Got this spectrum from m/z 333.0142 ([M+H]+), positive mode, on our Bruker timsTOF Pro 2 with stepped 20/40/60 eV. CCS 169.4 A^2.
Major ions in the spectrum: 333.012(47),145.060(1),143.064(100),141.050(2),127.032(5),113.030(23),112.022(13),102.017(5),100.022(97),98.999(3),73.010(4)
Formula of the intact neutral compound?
C12H13ClN2O3S2
Q: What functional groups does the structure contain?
phenol, sulfonamide, benzene ring, thiazole, aryl chloride
Proposed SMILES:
Cc1ncsc1CN(C)S(=O)(=O)c1cccc(Cl)c1O
What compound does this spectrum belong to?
3-chloro-2-hydroxy-N-methyl-N-[(4-methyl-1,3-thiazol-5-yl)methyl]benzene-1-sulfonamide
